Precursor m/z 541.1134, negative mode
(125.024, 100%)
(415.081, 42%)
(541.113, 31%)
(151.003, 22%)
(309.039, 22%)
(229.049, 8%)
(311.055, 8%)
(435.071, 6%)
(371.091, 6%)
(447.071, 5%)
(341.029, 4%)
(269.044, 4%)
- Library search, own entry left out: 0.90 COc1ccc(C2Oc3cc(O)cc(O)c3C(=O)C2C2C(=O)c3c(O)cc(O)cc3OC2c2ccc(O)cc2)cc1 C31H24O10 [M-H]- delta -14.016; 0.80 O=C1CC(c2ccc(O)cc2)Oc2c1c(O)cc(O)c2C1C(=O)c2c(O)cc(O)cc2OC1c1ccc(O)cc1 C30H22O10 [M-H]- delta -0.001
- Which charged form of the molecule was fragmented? [M-H]-
- What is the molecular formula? C30H22O10
- Fragment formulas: 415.081 C24H15O7-; 309.039 C17H9O6-; 229.049 C13H9O4-; 151.003 C7H3O4-; 125.024 C6H5O3-
- Which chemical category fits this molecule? Phenylpropanoids and polyketides > Flavonoids > Biflavonoids and polyflavonoids
- Natural-product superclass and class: Shikimates and Phenylpropanoids > Flavonoids
- Give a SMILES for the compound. O=C1c2c(O)cc(O)cc2OC(c2ccc(O)cc2)C1C1C(=O)c2c(O)cc(O)cc2OC1c1ccc(O)cc1
- Which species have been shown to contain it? Stellera chamaejasme, Wikstroemia sikokiana, Diphysa robinioides and others
- Instrument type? Orbitrap ID-X
- Collision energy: NCE 20
